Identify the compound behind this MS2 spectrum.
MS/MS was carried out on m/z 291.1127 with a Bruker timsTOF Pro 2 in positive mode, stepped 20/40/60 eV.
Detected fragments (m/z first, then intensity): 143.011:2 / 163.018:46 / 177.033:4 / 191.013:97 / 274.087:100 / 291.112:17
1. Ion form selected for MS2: [M+H]+
2. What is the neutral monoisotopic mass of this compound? 290.1042
3. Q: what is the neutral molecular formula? C13H14F4N2O
4. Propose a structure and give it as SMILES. NCC1CCCN1C(=O)c1cccc(C(F)(F)F)c1F
